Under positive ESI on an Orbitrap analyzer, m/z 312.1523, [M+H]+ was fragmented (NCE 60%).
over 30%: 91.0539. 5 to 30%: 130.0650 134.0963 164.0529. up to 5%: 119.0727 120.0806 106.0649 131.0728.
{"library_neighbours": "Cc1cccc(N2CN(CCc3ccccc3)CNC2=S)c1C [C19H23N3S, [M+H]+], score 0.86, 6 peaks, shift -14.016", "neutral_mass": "311.1456", "candidate_formulas": "C8H19F2N9S (-0.6 ppm), C18H21N3S (-1.9 ppm), C20H22ClN (+3.0 ppm); 13 CHNOPSFCl formulas within 5 ppm", "formula": "C18H21N3S", "fragments": "164.0529 C9H10NS+; 134.0963 C9H12N+; 130.0650 C9H8N+; 120.0806 C8H10N+; 119.0727 C8H9N+; 91.0539 C7H7+", "diagnostic_ions": "91.0539 = benzyl/tropylium", "smiles": "CCc1ccccc1N1CN(Cc2ccccc2)CNC1=S"}
